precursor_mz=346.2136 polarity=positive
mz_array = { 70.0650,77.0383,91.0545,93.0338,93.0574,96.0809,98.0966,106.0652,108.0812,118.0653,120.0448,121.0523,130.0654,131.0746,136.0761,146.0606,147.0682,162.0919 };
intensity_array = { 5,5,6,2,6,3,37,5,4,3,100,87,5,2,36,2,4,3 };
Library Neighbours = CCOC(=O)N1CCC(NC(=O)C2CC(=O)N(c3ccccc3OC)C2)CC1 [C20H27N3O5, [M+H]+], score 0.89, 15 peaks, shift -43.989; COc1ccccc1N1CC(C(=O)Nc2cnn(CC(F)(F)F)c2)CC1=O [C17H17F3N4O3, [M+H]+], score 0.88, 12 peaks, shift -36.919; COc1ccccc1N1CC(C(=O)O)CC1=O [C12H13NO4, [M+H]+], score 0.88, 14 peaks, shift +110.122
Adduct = [M+H]+
Candidate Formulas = C19H27N3O3 (+3.1 ppm), C9H25F2N9O3 (+4.3 ppm), C15H31F3NO2P (+5.4 ppm), C16H31N3O3S (-6.6 ppm), C16H29ClFN5 (-9.4 ppm); 26 CHNOPSFCl formulas within 10 ppm
Formula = C19H27N3O3
Precursor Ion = C19H28N3O3+
Fragments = 136.0761 C8H10NO+, 121.0523 C7H7NO+, 120.0448 C7H6NO+, 106.0652 C7H8N+, 98.0966 C6H12N+, 93.0574 C6H7N+, 91.0545 C7H7+, 70.0650 C4H8N+
Diagnostic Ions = 77.0383 = phenyl; 70.0650 = pyrrolinium (proline/pyrrolidine immonium)
Smiles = COc1ccccc1N1CC(C(=O)N(C)C2CCN(C)CC2)CC1=O
Name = 1-(2-methoxyphenyl)-N-methyl-N-(1-methylpiperidin-4-yl)-5-oxopyrrolidine-3-carboxamide
Instrument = Bruker timsTOF Pro 2
Collision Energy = 60 eV
Ccs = 183.8
